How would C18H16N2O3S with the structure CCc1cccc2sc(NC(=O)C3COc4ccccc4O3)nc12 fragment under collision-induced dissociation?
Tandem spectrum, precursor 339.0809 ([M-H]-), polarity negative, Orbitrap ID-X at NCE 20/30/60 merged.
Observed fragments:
**over 30%** 93.0339, 121.0288, 149.0235, 177.0482, 339.0797
**5 to 30%** 109.0289
